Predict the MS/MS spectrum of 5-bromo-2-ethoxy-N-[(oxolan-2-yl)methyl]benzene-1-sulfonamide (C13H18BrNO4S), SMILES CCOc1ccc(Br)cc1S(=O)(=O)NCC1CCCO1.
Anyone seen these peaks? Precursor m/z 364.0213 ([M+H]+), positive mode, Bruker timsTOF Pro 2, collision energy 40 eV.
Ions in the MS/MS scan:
67.0547 16 C5H7+
84.0809 26 C5H10N+
85.0651 35 C5H9O+
109.9912 12
111.9987 6
120.0570 6 C8H8O+
137.0078 6 C7H5OS+
138.0138 21 C7H6OS+
142.9497 26 C5H4Br+
166.0079 5 C8H6O2S+
190.9171 71 C5H4BrOS+
202.9160 5 C6H4BrOS+
218.9116 100 C6H4BrO2S+
